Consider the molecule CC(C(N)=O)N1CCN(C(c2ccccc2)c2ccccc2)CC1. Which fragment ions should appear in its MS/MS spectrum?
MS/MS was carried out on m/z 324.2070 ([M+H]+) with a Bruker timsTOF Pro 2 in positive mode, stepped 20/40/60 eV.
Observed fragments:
<peaks>
151.055:2,
152.063:23,
165.071:23 [C13H9+],
167.086:100 [C13H11+]
</peaks>
